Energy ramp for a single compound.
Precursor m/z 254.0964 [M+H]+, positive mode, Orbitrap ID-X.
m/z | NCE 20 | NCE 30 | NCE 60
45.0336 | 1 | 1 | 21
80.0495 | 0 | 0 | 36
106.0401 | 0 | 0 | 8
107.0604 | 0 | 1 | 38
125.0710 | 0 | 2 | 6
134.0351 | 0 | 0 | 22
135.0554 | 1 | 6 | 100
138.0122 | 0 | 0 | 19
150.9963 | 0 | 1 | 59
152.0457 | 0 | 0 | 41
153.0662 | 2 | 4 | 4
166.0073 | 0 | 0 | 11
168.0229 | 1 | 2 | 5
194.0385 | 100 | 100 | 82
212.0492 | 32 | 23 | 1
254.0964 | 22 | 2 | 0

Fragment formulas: 212.0492 C8H10N3O2S+; 194.0385 C8H8N3OS+; 166.0073 C6H4N3OS+; 150.9963 C6H3N2OS+; 138.0122 C5H4N3S+; 45.0336 C2H5O+. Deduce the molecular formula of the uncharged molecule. C11H15N3O2S. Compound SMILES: CC(C)OCCn1c(=S)[nH]c(=O)c2[nH]ccc21. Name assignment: Verdiperstat.
